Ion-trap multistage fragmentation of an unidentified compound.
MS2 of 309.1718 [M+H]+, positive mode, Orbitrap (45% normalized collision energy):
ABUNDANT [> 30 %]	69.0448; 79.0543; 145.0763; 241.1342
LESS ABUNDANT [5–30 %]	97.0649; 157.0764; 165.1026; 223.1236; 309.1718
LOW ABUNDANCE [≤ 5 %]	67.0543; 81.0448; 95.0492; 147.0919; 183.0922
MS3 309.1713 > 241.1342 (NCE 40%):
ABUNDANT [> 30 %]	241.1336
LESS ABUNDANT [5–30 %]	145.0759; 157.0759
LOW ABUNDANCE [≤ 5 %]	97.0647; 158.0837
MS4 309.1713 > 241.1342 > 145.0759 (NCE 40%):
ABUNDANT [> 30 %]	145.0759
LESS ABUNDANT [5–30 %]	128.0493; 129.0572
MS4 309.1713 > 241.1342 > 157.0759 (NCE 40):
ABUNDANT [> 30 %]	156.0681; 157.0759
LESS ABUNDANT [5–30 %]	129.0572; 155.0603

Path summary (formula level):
C18H21N4O+ -(C3H4N2)-> C15H17N2O+ -(C6H8O)-> C9H9N2+
C18H21N4O+ -(C3H4N2)-> C15H17N2O+ -(C5H8O)-> C10H9N2+
Formula	C18H20N4O
Name	rac-(1R,2R)-4-[(1H-pyrazol-1-yl)methyl]-2-[(quinolin-4-yl)amino]cyclopentan-1-ol
Smiles	c12ccccc1nccc2NC1CC(Cn2cccn2)CC1O
